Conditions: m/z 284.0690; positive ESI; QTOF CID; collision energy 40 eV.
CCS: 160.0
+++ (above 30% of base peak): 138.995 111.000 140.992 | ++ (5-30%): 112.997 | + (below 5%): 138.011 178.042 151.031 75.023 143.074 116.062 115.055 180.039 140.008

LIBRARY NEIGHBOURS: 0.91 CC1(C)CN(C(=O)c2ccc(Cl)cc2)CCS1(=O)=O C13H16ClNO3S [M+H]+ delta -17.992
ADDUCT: [M+H]+
NEUTRAL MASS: 283.0611
CANDIDATE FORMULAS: C13H14ClNO4 (+2.1 ppm), C7H6F5N7 (+4.4 ppm), C8H15Cl2N5O2 (+5.1 ppm); 39 CHNOPSFCl formulas within 10 ppm
FORMULA: C13H14ClNO4
SMILES: COC(=O)C1(NC(=O)c2ccc(Cl)cc2)CCOC1
